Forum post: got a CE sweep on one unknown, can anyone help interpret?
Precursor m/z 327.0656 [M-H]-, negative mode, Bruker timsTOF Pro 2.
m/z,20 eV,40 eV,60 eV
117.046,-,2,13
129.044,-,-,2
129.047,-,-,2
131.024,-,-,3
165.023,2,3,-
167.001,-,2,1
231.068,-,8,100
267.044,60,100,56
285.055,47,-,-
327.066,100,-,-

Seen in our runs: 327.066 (C16H12ClN4O2-) tops the low-energy scan, 231.068 (C14H7N4-) tops the high-energy scan.
1. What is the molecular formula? C16H13ClN4O2
2. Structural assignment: C(C)(=O)Nc1cc(Cl)ccc1NC(=O)c1cccc2cn[nH]c12
